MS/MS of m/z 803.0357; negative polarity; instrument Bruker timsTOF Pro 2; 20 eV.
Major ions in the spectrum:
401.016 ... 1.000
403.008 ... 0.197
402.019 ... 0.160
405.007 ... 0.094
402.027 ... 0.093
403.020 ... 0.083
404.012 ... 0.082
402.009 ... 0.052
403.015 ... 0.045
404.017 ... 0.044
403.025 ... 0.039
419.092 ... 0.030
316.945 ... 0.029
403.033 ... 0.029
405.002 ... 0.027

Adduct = [2M-H]-
Formula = C16H16Cl2N2O4S
Smiles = CNS(=O)(=O)c1cc(C(=O)N2CCc3c(Cl)cc(Cl)cc3C2)c(C)o1
